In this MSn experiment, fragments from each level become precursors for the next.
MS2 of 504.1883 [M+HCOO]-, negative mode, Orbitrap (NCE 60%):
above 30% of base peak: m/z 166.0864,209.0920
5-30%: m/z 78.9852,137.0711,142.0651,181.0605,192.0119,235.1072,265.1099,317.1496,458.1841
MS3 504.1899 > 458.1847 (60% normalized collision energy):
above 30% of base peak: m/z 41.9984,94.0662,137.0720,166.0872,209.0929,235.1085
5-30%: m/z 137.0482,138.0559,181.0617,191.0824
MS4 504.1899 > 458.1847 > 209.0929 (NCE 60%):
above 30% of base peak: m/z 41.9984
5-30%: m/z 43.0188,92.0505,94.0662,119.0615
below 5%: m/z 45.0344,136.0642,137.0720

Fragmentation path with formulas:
C25H31ClN3O6- -(CH2O2)-> C24H29ClN3O4- -(C14H16ClNO)-> C10H13N2O3-
Formula: C24H30ClN3O4
Smiles: CCOC(=O)c1c(C)[nH]c(C(=O)N2CCC(CC(=O)NCc3ccccc3Cl)CC2)c1C
